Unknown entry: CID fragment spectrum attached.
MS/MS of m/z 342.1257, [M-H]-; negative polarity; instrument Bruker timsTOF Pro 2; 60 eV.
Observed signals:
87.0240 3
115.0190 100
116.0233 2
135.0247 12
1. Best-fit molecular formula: C18H18FN3O3
2. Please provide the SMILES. Cn1nccc1C1OCCC1CNC(=O)c1ccc(F)c2occc12
